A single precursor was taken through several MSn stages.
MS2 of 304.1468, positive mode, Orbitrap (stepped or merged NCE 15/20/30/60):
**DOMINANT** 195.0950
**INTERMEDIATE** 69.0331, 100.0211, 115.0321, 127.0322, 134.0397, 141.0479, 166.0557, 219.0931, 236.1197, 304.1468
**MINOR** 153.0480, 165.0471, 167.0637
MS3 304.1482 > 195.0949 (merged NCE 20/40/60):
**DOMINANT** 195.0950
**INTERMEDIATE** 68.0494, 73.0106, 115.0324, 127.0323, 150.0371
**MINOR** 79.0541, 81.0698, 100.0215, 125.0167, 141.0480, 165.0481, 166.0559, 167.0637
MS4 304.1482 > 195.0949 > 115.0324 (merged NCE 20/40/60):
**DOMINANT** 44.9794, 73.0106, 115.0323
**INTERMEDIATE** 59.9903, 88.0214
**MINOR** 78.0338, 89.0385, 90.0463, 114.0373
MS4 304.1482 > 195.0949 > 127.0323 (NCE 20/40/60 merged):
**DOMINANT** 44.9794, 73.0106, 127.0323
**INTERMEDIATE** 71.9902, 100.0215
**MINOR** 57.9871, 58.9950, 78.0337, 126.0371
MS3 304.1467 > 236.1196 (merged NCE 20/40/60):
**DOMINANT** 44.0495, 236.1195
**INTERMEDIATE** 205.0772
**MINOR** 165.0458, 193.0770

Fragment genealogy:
C16H22N3OS+ -(C6H7NO)-> C10H15N2S+ -(C6H8)-> C4H7N2S+
C16H22N3OS+ -(C6H7NO)-> C10H15N2S+ -(C5H8)-> C5H7N2S+
{"adduct": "[M+H]+", "formula": "C16H21N3OS", "smiles": "Cc1cnc(N2CCC(COc3ncccc3C)CC2)s1"}
